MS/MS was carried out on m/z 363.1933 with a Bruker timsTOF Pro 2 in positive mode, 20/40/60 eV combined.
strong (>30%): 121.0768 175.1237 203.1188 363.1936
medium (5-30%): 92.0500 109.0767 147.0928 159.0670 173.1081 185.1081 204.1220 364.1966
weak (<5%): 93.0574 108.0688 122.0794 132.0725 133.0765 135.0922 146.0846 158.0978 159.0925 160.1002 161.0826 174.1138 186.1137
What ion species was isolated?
[M+H]+
Which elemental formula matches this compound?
C20H22N6O
Connectivity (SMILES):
Cc1ccc(N2CCC(C(=O)Nc3ccc(-c4nnc[nH]4)cc3)CC2)nc1
Assigned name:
1-(5-methylpyridin-2-yl)-N-[4-(4H-1,2,4-triazol-3-yl)phenyl]piperidine-4-carboxamide
